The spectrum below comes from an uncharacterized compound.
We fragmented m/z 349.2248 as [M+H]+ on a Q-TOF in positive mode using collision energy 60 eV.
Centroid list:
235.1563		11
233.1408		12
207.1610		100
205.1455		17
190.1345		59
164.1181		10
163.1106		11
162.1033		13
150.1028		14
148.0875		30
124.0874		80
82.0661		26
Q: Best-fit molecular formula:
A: C18H28N4O3
Q: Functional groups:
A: amide, alcohol, piperidine
Q: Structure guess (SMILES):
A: O=C(C(O)C1CCOCC1)N1CCC(c2nnc3n2CCCC3)CC1
